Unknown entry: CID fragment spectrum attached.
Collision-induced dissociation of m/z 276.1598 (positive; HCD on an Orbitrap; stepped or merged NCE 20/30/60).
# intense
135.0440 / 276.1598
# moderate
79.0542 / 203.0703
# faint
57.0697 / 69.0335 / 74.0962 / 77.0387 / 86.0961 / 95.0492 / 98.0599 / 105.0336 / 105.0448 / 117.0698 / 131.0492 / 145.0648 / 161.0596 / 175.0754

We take [M+H]+, so the intact neutral weighs 276.1598 - 1.0073 = 275.1525 Da.
Considering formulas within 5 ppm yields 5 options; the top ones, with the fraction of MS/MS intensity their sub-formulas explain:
C9H21N7OS -1.1 ppm, 23%
C16H21NO3 +1.4 ppm, 99%
C14H23F2NS +2.2 ppm, 17%
C11H22ClN5O +4.5 ppm, 93%
C16H21NO3 explains the most fragment signal, so it is taken as the formula (+1.4 ppm, 7 rings plus double bonds).
With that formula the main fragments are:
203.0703 C12H11O3+, loss of C4H11N
161.0596 C10H9O2+, loss of C6H13NO
135.0440 C8H7O2+, loss of C8H15NO; methylenedioxybenzyl or methoxybenzoyl
95.0492 C6H7O+, loss of C10H15NO2
79.0542 C6H7+, loss of C10H15NO3
74.0962 C4H12N+, loss of C12H10O3
57.0697 C4H9+, loss of C12H13NO3; butyl cation
Chemical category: Benzodioxoles
These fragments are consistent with 4,5-Dihydropiperlonguminine, C16H21NO3 (CC(C)CNC(=O)C=CCCc1ccc2c(c1)OCO2).
